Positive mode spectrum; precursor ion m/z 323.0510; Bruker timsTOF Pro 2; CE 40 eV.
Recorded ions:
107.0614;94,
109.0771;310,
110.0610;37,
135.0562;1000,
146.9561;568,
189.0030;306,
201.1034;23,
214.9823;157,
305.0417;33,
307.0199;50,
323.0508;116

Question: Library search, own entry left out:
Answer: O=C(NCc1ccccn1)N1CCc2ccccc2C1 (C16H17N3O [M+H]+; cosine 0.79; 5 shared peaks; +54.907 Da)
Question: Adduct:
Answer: [M+H]+
Question: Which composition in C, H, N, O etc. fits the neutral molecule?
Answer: C13H15BrN4O
Question: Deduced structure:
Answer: Cc1ccncc1NC(=O)c1[nH]nc(C(C)C)c1Br
